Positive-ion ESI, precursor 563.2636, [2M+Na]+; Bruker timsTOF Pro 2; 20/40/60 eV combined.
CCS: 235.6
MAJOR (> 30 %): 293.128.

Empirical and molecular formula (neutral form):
C16H18N2O2
What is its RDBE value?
9
